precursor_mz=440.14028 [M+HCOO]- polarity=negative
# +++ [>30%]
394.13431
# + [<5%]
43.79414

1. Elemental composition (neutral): C20H21N5O2S
2. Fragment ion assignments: 394.13431 C20H20N5O2S-
3. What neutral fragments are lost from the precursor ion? CH2O2 (formic acid from the adduct) to 394.13431
4. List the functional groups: sulfonamide, benzene ring, pyridine, pyrimidine
5. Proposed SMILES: CC(Nc1nc(-c2cccnc2)nc2c1CCC2)c1cccc(S(N)(=O)=O)c1
6. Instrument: Orbitrap ID-X
7. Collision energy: NCE 15
